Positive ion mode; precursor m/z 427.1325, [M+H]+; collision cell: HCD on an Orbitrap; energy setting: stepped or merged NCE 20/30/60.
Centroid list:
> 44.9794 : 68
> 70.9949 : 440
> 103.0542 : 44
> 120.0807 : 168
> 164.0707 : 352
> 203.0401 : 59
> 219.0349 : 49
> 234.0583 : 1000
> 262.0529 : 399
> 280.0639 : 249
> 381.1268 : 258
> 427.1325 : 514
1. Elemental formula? C22H22N2O5S
2. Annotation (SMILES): COc1ccc(-c2nc(CC(=O)NC(Cc3ccccc3)C(=O)O)cs2)cc1OC
